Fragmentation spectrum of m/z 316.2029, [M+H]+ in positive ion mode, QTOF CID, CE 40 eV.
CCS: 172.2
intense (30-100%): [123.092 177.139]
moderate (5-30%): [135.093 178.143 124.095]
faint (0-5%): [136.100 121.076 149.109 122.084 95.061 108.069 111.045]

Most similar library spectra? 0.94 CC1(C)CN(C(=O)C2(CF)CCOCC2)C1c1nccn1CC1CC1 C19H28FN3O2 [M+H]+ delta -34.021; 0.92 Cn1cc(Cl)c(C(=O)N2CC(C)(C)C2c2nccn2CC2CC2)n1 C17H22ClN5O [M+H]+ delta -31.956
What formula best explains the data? C18H25N3O2
Top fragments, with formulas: 177.139 C11H17N2+; 135.093 C8H11N2+; 123.092 C7H11N2+
Elucidated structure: C#CCOCCC(=O)N1CC(C)(C)C1c1nccn1CC1CC1
